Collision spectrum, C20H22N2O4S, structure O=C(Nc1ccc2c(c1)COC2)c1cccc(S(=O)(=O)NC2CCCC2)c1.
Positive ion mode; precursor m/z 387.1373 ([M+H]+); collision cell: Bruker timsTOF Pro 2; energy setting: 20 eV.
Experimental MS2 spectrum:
strong (>30%): 319.0750 [C15H15N2O4S+] 387.1382 [C20H23N2O4S+]
medium (5-30%): 289.0646 [C14H13N2O3S+] 301.0651 [C15H13N2O3S+] 302.0515 [C15H12NO4S+] 321.0728 [C18H13N2O2S+]
weak (<5%): 210.0916 [C14H12NO+] 238.0868 [C15H12NO2+] 252.0686 [C12H14NO3S+] 357.1241 [C19H21N2O3S+]
CCS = 205.8
